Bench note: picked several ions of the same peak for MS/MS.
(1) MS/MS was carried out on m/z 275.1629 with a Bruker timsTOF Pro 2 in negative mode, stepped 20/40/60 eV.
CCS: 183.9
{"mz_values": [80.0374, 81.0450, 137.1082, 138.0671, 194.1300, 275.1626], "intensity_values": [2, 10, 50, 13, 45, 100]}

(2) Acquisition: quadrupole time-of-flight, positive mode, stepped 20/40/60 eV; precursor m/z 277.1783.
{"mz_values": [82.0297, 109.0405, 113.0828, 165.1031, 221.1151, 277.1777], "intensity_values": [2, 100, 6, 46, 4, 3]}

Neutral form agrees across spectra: 276.1702 from 275.1629 as [M-H]-, 276.1710 from 277.1783 as [M+H]+.
{"formula": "C13H20N6O", "fragments": "from the [M+H]+ precursor, 221.1151 C9H13N6O+; 165.1031 C9H13N2O+; 113.0828 C4H9N4+; 109.0405 C5H5N2O+", "smiles": "Cc1nn(C(C)(C)C)cc1C(=O)N(C)Cc1nnc[nH]1"}
